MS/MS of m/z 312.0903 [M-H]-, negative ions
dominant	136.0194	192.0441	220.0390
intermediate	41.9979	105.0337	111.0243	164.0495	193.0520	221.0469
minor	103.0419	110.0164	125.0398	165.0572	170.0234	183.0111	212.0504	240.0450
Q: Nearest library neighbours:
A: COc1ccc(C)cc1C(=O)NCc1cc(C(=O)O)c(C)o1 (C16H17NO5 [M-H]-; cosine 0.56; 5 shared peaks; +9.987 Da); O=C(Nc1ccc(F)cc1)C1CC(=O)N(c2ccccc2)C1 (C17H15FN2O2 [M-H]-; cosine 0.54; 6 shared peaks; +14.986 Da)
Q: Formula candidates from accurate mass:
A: C15H12FN5O2 (+0.2 ppm), C8H20N5O4PS (+0.7 ppm), C12H16ClF4N3 (+2.2 ppm), C14H16FNO6 (+4.5 ppm); 20 CHNOPSFCl formulas within 5 ppm
Q: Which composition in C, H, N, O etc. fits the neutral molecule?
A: C15H12FN5O2
Q: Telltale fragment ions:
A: 41.9979 = cyanate
Q: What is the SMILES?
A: COc1ccc(C(=O)Nc2cccc(-c3nn[nH]n3)c2)c(F)c1
Q: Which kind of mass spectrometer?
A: Orbitrap ID-X
Q: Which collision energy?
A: NCE 60%
